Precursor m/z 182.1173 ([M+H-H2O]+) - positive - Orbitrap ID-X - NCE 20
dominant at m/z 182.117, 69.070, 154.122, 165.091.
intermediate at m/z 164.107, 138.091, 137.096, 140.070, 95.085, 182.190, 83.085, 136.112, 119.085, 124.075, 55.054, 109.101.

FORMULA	C10H17NO3
SMILES	CC(C)CC1CC(C(=O)O)CC(=O)N1
